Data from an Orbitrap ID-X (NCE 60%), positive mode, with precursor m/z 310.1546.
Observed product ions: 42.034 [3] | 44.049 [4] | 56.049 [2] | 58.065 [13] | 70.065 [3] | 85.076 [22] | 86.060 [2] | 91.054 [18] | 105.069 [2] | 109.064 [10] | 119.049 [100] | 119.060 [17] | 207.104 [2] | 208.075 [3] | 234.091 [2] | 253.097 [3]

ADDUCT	[M+H]+
FORMULA	C18H19N3O2
SMILES	Cc1ccc(-c2cc(N3CCN(C)CC3)c(C#N)c(=O)o2)cc1
